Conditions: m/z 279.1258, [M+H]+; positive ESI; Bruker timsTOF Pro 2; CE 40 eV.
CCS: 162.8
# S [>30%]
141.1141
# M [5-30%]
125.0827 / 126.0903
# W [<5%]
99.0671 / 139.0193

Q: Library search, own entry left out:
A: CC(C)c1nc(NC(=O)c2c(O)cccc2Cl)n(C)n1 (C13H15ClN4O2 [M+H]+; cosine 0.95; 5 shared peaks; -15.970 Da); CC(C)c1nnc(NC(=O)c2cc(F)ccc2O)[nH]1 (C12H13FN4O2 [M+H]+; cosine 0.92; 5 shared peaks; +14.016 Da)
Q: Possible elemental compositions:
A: C13H15FN4O2 (+2.2 ppm), C12H19FO6 (+7.0 ppm), C8H18N6O3S (+8.7 ppm); 21 CHNOPSFCl formulas within 10 ppm
Q: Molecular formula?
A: C13H15FN4O2
Q: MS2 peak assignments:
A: 141.1141 C6H13N4+, 139.0193 C7H4FO2+, 125.0827 C5H9N4+
Q: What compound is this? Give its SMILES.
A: CC(C)c1nc(NC(=O)c2c(O)cccc2F)n(C)n1
Q: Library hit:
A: 2-fluoro-6-hydroxy-N-[1-methyl-3-(propan-2-yl)-1H-1,2,4-triazol-5-yl]benzamide
